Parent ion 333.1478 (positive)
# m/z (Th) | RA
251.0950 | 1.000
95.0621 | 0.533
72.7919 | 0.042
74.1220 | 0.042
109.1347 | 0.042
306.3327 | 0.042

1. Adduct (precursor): [M+H]+
2. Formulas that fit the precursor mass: C17H21ClN4O (+0.4 ppm), C14H21F5O3 (-1.7 ppm), C15H17FN6O2 (+2.5 ppm), C14H22ClFN4O2 (-3.0 ppm), C10H17F5N6O (+6.4 ppm); 62 CHNOPSFCl formulas within 10 ppm
3. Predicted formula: C17H21ClN4O
4. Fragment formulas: 251.0950 C13H16ClN2O+, 95.0621 C5H7N2+
5. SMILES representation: Cn1ccnc1CN1CCC(C(=O)Nc2ccccc2Cl)CC1
6. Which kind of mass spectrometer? Bruker timsTOF Pro 2
7. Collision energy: 40 eV
8. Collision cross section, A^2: 176.9
